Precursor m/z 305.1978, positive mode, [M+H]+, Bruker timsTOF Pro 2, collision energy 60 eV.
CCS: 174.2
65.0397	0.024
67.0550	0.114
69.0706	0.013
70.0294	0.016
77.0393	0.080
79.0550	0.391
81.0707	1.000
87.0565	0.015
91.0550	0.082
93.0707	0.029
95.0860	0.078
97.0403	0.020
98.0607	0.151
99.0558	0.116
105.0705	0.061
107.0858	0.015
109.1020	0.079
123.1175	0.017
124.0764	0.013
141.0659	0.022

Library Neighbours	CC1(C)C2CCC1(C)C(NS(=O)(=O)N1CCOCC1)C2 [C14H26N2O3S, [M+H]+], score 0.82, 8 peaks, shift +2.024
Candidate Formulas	C13H25FN4O3 (-1.8 ppm), C16H24N4O2 (+2.0 ppm), C11H25ClN8 (+4.8 ppm), C15H28O6 (+6.4 ppm), C9H21FN10O (+7.0 ppm); 12 CHNOPSFCl formulas within 10 ppm
Formula	C16H24N4O2
Smiles	O=C1NCC(C2CCCCCC2)C(=O)N1CCn1cccn1
